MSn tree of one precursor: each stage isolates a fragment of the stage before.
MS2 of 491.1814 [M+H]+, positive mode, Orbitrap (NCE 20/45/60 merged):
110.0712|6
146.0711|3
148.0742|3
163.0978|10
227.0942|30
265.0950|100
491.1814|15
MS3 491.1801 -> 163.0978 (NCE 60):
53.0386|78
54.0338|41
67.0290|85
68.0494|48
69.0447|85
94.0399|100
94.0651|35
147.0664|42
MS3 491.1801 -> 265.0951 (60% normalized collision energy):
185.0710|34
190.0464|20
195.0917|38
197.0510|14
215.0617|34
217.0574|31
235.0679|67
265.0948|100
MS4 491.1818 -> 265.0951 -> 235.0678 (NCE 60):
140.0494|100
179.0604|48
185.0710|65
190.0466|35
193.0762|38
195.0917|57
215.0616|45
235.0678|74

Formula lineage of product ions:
C23H23F4N6O2+ -(C15H12F4N2O2)-> C8H11N4+
C23H23F4N6O2+ -(C9H11FN4O2)-> C14H12F3N2+
Suggest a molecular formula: C23H22F4N6O2. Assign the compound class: Bipyridines and oligopyridines. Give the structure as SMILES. Cc1cc(C(C)Nc2nccc(N3C(=O)OCC3C(C)F)n2)ncc1-c1ccnc(C(F)(F)F)c1.
